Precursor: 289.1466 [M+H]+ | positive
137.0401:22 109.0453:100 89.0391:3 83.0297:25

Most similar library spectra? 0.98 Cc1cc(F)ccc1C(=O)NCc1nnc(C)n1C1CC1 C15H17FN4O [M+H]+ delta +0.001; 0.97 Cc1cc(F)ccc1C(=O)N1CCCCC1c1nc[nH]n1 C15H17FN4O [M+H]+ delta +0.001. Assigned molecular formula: C15H17FN4O. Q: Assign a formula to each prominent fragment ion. 137.0401 C8H6FO+, 109.0453 C7H6F+. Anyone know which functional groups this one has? amide; benzene ring; piperidine; aryl fluoride. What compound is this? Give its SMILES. Cc1ccc(C(=O)N2CCC(n3cncn3)CC2)cc1F. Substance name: 1-(3-fluoro-4-methylbenzoyl)-4-(1H-1,2,4-triazol-1-yl)piperidine. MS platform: Bruker timsTOF Pro 2. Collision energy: 60 eV. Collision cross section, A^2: 169.4.
